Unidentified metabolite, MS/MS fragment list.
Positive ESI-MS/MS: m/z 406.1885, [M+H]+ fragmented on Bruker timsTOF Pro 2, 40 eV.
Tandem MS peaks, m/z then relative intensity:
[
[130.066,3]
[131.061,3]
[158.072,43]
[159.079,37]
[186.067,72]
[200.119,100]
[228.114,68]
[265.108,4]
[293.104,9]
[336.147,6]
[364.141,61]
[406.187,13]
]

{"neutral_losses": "C3H6 (propene) to 364.141", "formula": "C22H23N5O3", "groups": "amide; benzene ring; pyridine; pyrazole", "smiles": "CC(C)n1ncc2c(C(=O)N3CC(C(N)=O)Oc4ccccc43)cc(C3CC3)nc21"}
